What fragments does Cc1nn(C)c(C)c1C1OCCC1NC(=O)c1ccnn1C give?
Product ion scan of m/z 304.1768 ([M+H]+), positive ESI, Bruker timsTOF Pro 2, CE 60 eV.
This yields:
'109.0400': 100 (C5H5N2O+), '111.0920': 16 (C6H11N2+), '123.0920': 7 (C7H11N2+), '95.0604': 2 (C5H7N2+), '82.0287': 2 (C4H4NO+)
CCS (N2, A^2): 172.7
